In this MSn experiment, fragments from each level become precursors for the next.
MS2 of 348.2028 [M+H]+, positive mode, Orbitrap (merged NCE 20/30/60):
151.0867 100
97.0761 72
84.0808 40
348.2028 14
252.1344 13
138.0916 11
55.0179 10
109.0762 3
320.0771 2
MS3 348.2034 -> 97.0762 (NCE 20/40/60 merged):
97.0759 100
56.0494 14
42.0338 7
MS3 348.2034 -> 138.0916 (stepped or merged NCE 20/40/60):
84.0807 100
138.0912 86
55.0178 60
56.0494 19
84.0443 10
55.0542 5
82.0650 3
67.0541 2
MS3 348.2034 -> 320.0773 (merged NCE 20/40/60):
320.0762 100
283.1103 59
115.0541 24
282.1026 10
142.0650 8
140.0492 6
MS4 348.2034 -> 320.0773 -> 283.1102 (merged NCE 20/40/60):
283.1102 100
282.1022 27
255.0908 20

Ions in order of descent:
C17H26N5O3+ -(C12H17N3O3)-> C5H9N2+
C17H26N5O3+ -(C9H14N4O2)-> C8H12NO+
C17H26N5O3+ -(CH16)-> C16H10N5O3+
1. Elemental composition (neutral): C17H25N5O3
2. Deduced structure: C1CCC(OCc2nc(C)no2)CN1C(=O)CCn1nc(C)cc1C
3. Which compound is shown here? 3-(3,5-DIMETHYL-1H-PYRAZOL-1-YL)-1-{3-[(3-METHYL-1,2,4-OXADIAZOL-5-YL)METHOXY]PIPERIDIN-1-YL}PROPAN-1-ONE
